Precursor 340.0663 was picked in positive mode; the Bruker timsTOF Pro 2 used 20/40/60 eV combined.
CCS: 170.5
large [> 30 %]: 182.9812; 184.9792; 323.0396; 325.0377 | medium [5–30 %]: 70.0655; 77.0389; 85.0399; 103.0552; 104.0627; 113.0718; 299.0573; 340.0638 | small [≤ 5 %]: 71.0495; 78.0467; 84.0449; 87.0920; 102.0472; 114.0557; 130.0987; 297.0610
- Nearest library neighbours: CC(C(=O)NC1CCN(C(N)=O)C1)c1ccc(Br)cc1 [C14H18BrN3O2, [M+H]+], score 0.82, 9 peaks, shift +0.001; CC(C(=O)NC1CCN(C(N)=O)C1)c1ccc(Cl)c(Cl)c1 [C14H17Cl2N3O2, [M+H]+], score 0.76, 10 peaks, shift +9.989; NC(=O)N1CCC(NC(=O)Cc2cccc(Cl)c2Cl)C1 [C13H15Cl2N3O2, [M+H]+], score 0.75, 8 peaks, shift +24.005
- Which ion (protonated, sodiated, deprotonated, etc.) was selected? [M+H]+
- So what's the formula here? C14H18BrN3O2
- Major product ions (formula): 323.0396 C14H16BrN2O2+, 182.9812 C8H8Br+, 113.0718 C5H9N2O+, 104.0627 C8H8+, 103.0552 C8H7+
- Which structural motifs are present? amide; urea; benzene ring; pyrrolidine; aryl bromide
- SMILES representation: Cc1ccc(CC(=O)NC2CCN(C(N)=O)C2)cc1Br
- Give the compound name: 3-[2-(3-bromo-4-methylphenyl)acetamido]pyrrolidine-1-carboxamide
